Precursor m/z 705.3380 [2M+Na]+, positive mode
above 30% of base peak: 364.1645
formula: C19H23N3O3
instrument: Bruker timsTOF Pro 2
collision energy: stepped 20/40/60 eV
ccs: 269.7
